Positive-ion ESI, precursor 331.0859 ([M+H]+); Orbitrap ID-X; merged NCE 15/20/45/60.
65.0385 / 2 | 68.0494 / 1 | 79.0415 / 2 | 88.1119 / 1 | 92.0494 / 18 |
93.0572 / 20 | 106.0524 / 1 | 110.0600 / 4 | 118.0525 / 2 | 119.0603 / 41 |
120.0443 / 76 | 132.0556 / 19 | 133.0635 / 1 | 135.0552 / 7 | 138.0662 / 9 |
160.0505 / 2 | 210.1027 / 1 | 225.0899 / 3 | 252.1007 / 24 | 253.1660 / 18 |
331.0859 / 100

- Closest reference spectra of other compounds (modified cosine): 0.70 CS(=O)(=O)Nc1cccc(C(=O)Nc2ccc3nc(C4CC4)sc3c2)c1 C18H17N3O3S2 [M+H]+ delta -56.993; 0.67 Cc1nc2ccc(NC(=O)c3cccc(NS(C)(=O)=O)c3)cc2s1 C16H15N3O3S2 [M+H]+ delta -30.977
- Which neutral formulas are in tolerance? C15H14N4O3S (-0.1 ppm), C9H15N8O2PS (+3.0 ppm), C8H17ClFN6O3P (+4.2 ppm); 39 CHNOPSFCl formulas within 5 ppm
- Which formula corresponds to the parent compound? C15H14N4O3S
- Formula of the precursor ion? C15H15N4O3S+
- Which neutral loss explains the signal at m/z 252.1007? CH3O2S
- Notes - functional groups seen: aniline nitrogen, sulfonamide, benzene ring, pyridine
- Compound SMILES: CS(=O)(=O)Nc1ccc(-c2nc(Cc3cccnc3)no2)cc1
